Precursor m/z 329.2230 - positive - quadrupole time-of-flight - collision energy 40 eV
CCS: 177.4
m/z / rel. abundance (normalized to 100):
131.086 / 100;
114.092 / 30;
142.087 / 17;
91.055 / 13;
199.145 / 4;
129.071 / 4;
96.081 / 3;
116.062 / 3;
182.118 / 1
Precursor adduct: [M+H]+. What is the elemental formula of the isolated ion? C20H29N2O2+. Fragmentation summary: 199.145 C10H19N2O2+, 142.087 C7H12NO2+, 131.086 C10H11+, 129.071 C10H9+, 116.062 C9H8+, 114.092 C6H12NO+, 96.081 C6H10N+, 91.055 C7H7+. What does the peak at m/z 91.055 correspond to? C7H7+. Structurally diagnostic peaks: 91.055 = benzyl/tropylium. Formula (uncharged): C20H28N2O2. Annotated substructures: amide; alcohol; tertiary amine; benzene ring; piperidine. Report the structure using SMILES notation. O=C(NC1CC1)C(O)C1CCN(C2CCCc3ccccc32)CC1. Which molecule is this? N-cyclopropyl-2-hydroxy-2-[1-(1,2,3,4-tetrahydronaphthalen-1-yl)piperidin-4-yl]acetamide.
